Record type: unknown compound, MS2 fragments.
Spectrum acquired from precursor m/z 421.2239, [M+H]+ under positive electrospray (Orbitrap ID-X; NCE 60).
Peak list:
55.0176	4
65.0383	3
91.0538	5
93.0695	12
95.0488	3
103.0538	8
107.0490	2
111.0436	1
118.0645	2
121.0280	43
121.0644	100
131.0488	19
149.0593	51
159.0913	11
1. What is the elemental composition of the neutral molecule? C24H28N4O3
2. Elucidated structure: CCOc1ccccc1C(=O)N1CCCC1C(=O)NCc1nc2ccccc2n1CC
